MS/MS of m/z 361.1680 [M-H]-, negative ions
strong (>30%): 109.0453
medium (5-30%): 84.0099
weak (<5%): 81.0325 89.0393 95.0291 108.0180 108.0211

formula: C18H23FN4O3
name: 1-[3-(3-fluorophenyl)-2-hydroxypropyl]-3-{1-[(oxolan-2-yl)methyl]-1H-pyrazol-4-yl}urea
smiles: O=C(NCC(O)Cc1cccc(F)c1)Nc1cnn(CC2CCCO2)c1
instrument: Bruker timsTOF Pro 2
collision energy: 60 eV
ccs: 196.1
